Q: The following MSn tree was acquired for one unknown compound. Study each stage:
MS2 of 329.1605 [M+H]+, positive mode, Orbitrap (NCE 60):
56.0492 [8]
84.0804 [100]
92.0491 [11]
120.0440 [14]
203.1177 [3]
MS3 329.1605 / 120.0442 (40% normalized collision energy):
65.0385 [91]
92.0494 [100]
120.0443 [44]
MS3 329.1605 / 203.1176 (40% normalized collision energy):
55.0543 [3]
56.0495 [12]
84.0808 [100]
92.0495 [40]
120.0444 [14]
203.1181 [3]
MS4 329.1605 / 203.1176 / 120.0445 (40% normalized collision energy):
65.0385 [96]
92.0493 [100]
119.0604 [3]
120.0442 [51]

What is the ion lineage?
C17H21N4O3+, minus C10H15N3O2 gives C7H6NO+
C17H21N4O3+, minus C5H6N2O2 gives C12H15N2O+, minus C5H9N gives C7H6NO+
FORMULA	C17H20N4O3
SMILES	c1(OC)nccnc1OC1CCCN(C(=O)Cc2cccnc2)C1
